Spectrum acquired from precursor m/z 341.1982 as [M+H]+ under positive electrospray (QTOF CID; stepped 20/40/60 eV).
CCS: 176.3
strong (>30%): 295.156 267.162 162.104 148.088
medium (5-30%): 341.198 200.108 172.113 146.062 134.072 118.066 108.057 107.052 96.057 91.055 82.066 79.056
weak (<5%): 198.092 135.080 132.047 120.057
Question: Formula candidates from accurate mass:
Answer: C12H24N10S (+0.9 ppm), C19H24N4O2 (+2.9 ppm), C12H29FN6S2 (+8.8 ppm); 36 CHNOPSFCl formulas within 10 ppm
Question: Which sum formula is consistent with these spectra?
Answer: C19H24N4O2
Question: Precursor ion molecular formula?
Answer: C19H25N4O2+
Question: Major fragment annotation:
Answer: 295.156 C17H19N4O+; 267.162 C16H19N4+; 200.108 C13H14NO+; 162.104 C9H12N3+; 148.088 C8H10N3+; 134.072 C7H8N3+; 91.055 C7H7+; 82.066 C5H8N+
Question: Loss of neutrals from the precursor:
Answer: C2H6O (ethanol) to 295.156
Question: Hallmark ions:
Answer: 91.055 = benzyl/tropylium
Question: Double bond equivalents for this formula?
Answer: 10
Question: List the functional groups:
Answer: amide; benzene ring; piperidine
Question: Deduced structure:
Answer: CCOC(C(=O)N1CCC(Nc2cccnn2)CC1)c1ccccc1
